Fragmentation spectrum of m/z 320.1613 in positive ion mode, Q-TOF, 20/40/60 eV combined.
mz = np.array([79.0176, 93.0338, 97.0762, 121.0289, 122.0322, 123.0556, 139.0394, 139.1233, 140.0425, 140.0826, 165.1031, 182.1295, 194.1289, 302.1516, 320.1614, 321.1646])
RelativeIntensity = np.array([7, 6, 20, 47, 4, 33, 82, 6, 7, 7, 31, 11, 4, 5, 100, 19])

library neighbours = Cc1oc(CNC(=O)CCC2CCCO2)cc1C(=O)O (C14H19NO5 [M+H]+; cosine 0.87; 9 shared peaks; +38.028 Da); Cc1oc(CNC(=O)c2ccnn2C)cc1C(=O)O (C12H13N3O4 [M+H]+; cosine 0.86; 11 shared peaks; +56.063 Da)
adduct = [M+H]+
formula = C16H21N3O4
fragments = 182.1295 C9H16N3O+; 165.1031 C9H13N2O+; 140.0826 C6H10N3O+; 139.0394 C7H7O3+; 123.0556 C6H7N2O+; 121.0289 C7H5O2+; 97.0762 C5H9N2+; 79.0176 C5H3O+
groups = carboxylic acid; amide; furan; pyrazole
smiles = CCCn1nc(C)c(C(=O)NCc2cc(C(=O)O)c(C)o2)c1C
name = 5-{[(3,5-dimethyl-1-propyl-1H-pyrazol-4-yl)formamido]methyl}-2-methylfuran-3-carboxylic acid
